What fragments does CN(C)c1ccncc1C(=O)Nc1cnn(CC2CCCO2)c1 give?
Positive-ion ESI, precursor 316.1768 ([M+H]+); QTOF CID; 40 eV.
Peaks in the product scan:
(92.050 3) C6H6N+
(94.066 3)
(96.056 4) C4H6N3+
(107.061 6) C6H7N2+
(119.061 3) C7H7N2+
(121.077 16) C7H9N2+
(123.092 9) C7H11N2+
(137.072 7) C7H9N2O+
(139.087 13) C7H11N2O+
(149.071 100) C8H9N2O+
(180.114 8) C9H14N3O+
(232.120 3) C11H14N5O+
(244.119 4) C12H14N5O+
(316.178 6) C16H22N5O2+
Ion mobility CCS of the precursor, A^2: 173.1
